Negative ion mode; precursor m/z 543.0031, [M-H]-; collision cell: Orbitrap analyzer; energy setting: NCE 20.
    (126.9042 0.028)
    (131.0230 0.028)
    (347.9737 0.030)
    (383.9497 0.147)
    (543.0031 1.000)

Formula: C18H18ClIN6O4
Class: Purine nucleosides
Groups: amide; alcohol; benzene ring; imidazole; pyrimidine; aryl chloride
Name: 2-Cl-IB-Meca
Smiles: OC1C(O)C(C(=O)NC)OC1n1cnc2c(NCc3cccc(I)c3)nc(Cl)nc21
